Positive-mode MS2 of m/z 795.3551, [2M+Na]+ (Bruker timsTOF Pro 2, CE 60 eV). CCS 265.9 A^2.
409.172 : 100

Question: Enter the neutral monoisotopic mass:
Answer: 386.1817
Question: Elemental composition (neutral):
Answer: C19H25F3N2O3
Question: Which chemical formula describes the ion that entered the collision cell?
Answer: C38H50F6N4NaO6+
